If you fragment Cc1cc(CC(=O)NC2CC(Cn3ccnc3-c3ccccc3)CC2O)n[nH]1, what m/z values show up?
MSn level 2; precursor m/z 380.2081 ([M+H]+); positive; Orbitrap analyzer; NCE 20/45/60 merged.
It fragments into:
BEGIN PEAKS
69.0696 : 4 = C5H9+
79.0541 : 25 = C6H7+
81.0570 : 4 = C5H7N+
94.0648 : 3 = C6H8N+
95.0603 : 98 = C5H7N2+
96.0808 : 100 = C6H10N+
97.0649 : 11 = C6H9O+
104.0492 : 3 = C7H6N+
113.0709 : 47
114.0916 : 19 = C6H12NO+
122.0715 : 83 = C6H8N3+
123.0554 : 49 = C6H7N2O+
133.0649 : 5
140.0823 : 11 = C6H10N3O+
145.0762 : 93 = C9H9N2+
150.0908 : 4 = C9H12NO+
188.1072 : 8
231.1132 : 3
236.1394 : 30 = C12H18N3O2+
380.2078 : 63 = C21H26N5O2+
END PEAKS
